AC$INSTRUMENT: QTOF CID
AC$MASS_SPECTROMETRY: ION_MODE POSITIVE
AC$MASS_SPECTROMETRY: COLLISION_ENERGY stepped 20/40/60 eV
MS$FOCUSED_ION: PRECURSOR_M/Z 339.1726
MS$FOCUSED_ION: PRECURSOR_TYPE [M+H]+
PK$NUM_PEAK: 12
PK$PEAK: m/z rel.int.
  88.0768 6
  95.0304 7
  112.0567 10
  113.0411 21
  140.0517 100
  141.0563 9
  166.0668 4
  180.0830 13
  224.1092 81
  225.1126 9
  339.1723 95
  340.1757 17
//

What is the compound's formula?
C17H23FN2O4
Fragment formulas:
224.1092 C12H15FNO2+, 140.0517 C7H7FNO+, 113.0411 C6H6FO+
Any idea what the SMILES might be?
O=C(CNc1cc(F)ccc1OCC1CCCO1)N1CCOCC1
